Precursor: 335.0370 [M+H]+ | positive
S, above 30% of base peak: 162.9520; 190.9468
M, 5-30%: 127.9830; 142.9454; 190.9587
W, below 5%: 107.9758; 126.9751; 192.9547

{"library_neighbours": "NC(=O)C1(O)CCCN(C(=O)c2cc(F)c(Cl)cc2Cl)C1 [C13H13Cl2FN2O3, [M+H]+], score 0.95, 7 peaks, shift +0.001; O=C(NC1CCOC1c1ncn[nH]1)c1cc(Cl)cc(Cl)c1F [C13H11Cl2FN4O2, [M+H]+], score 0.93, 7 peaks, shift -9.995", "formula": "C13H13Cl2FN2O3", "fragments": "190.9468 C7H2Cl2FO+; 162.9520 C6H2Cl2F+; 142.9454 C6HCl2+; 127.9830 C6H2ClF+", "smiles": "COC1CC(C(N)=O)N(C(=O)c2cc(F)c(Cl)cc2Cl)C1", "name": "(2S,4S)-1-(2,4-dichloro-5-fluorobenzoyl)-4-methoxypyrrolidine-2-carboxamide", "instrument": "Bruker timsTOF Pro 2", "collision_energy": "60 eV", "ccs": "244.4"}
